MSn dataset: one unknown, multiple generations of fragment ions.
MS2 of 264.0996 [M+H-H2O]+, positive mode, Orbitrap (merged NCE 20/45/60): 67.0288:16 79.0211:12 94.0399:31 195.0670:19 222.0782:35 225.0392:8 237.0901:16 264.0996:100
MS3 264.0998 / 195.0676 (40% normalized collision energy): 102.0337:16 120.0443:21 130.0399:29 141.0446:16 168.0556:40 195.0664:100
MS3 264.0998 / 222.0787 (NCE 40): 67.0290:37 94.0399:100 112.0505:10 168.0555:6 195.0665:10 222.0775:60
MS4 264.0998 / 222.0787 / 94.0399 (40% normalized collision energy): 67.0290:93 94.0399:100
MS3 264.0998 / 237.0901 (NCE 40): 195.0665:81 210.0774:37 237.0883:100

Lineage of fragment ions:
C13H10N7+, minus C2H3N3 gives C11H7N4+
C13H10N7+, minus CH2N2 gives C12H8N5+, minus C8H4N2 gives C4H4N3+
C13H10N7+, minus CHN gives C12H9N6+
{"formula": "C13H11N7O", "smiles": "Nc1nccnc1C(=O)Nc1ccccc1-c1ncn[nH]1"}
